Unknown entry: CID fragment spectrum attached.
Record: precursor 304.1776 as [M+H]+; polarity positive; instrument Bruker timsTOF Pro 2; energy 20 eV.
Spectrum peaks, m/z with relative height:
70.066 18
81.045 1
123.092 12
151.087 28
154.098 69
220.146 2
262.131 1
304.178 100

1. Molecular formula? C15H21N5O2
2. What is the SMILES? Cc1nc(C2CCCN2C(=O)Cc2ccn(C(C)C)n2)no1
